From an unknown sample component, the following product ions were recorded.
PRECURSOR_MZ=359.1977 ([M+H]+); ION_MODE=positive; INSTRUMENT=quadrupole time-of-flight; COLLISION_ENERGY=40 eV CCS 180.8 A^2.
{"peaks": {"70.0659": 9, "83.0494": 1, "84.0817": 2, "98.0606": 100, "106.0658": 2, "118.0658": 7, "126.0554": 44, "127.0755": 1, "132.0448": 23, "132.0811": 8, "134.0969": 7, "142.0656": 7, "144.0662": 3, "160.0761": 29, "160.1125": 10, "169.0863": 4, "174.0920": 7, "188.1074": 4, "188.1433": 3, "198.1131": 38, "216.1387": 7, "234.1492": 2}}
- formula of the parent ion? C20H27N2O4+
- Key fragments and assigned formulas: 198.1131 C10H16NO3+, 160.0761 C10H10NO+, 132.0448 C8H6NO+, 126.0554 C6H8NO2+, 98.0606 C5H8NO+
- Label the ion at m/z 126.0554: C6H8NO2+
- Predicted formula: C20H26N2O4
- IHD? 9
- Detected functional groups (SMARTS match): ester; amide; lactam; benzene ring
- Top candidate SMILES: CC(C)C(OC(=O)C1CCC(=O)NC1)C(=O)N1CCCc2ccccc21
